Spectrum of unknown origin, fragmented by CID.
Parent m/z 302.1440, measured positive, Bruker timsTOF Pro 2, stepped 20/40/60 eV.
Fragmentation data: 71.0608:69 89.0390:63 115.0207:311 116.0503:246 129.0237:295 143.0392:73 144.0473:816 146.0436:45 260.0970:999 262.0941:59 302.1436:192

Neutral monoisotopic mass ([M+H]+): 302.1440 - 1.0073 = 301.1367 Da
The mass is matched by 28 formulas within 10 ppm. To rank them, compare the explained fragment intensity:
C15H19N5S +2.0 ppm, 97%
C13H21FN3O2P +3.9 ppm, 97%
C12H17F2N5O2 +5.6 ppm, 76%
Equal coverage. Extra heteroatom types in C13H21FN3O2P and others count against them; C15H19N5S stands (+2.0 ppm, RDBE 9).
Peak-by-peak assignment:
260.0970 C12H14N5S+, loss of propene (C3H6)
144.0473 C4H8N4S+, loss of C11H12N
143.0392 C4H7N4S+, loss of C11H13N
116.0503 C8H6N+, loss of C7H14N4S
89.0390 C7H5+, loss of C8H15N5S
Output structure CC(C)n1c(SCc2ccccc2C#N)nnc1N(C)C, formula C15H19N5S.
